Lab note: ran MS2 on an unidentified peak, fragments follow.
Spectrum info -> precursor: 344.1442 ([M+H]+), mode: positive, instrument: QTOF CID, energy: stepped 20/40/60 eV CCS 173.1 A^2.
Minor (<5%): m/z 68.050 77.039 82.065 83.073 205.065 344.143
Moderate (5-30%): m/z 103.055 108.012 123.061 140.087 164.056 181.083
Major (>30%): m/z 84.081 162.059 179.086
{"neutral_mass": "343.1366", "precursor_ion": "C15H23FN3O3S+", "fragments": "162.059 C6H12NO2S+; 123.061 C8H8F+; 84.081 C5H10N+", "diagnostic_ions": "84.081 = tetrahydropyridinium (piperidine type); 77.039 = phenyl", "formula": "C15H22FN3O3S", "rdbe": "6", "groups": "sulfonamide, urea, benzene ring, piperidine, aryl fluoride", "name": "1-[2-(4-fluorophenyl)ethyl]-3-(1-methanesulfonylpiperidin-3-yl)urea", "smiles": "CS(=O)(=O)N1CCCC(NC(=O)NCCc2ccc(F)cc2)C1"}
